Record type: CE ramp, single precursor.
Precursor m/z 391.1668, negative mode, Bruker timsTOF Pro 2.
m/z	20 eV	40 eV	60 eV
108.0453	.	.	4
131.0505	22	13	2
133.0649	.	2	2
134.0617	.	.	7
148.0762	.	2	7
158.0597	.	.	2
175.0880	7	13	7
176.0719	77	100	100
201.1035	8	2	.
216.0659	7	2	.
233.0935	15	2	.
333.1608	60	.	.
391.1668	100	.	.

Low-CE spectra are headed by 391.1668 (C23H23N2O4-); high-CE spectra are headed by 176.0719 (C10H10NO2-).
- Adduct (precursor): [M-H]-
- Assign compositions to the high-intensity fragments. 333.1608 C21H21N2O2-, 233.0935 C12H13N2O3-, 176.0719 C10H10NO2-, 175.0880 C10H11N2O-, 131.0505 C9H7O-
- Elemental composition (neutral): C23H24N2O4
- Can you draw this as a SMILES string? Cc1c(C(C)NC(=O)COc2cccc(N3CCCC3=O)c2)oc2ccccc12
- Best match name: N-[(1S)-1-(3-methyl-1-benzofuran-2-yl)ethyl]-2-[3-(2-oxopyrrolidin-1-yl)phenoxy]acetamide
